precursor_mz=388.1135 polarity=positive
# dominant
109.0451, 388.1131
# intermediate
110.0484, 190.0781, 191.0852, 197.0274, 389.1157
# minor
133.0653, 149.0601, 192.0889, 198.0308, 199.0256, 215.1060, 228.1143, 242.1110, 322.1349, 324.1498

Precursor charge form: [M+H]+. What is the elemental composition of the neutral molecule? C19H18FN3O3S. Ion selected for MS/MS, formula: C19H19FN3O3S+. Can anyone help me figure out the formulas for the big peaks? 197.0274 C9H9O3S+, 190.0781 C10H9FN3+, 109.0451 C7H6F+. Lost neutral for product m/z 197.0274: C10H10FN3. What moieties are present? sulfonamide, benzene ring, pyrazole, aryl fluoride. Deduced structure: CC1Cc2cc(S(=O)(=O)Nc3ccnn3Cc3ccc(F)cc3)ccc2O1. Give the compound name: N-{1-[(4-fluorophenyl)methyl]-1H-pyrazol-5-yl}-2-methyl-2,3-dihydro-1-benzofuran-5-sulfonamide. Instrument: Bruker timsTOF Pro 2. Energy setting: 20 eV. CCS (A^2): 192.9.
